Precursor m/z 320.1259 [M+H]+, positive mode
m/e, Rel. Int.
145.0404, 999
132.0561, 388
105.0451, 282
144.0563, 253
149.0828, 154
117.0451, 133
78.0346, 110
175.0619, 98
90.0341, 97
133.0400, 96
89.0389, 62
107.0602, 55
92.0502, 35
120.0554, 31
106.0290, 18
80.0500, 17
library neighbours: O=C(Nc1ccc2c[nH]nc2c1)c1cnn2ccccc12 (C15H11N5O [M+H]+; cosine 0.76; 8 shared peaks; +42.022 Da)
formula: C16H13N7O
fragments: 145.0404 C8H5N2O+, 144.0563 C8H6N3+, 132.0561 C7H6N3+, 117.0451 C7H5N2+, 105.0451 C6H5N2+
groups: amide; benzene ring; pyridine; pyrazole
smiles: c1ccc2c(C(=O)NCc3ccc(-n4cncn4)nc3)n[nH]c2c1
instrument: Bruker timsTOF Pro 2
collision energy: 60 eV
ccs: 186.1
